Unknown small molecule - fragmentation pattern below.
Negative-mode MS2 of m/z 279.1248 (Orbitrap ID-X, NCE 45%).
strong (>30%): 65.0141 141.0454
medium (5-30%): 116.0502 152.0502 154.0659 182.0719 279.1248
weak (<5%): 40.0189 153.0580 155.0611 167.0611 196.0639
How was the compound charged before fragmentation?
[M-H]-
Give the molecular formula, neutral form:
C16H16N4O
Report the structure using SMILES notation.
O=C(NCC1CC1)c1cc(-c2c[nH]c3ccccc23)n[nH]1
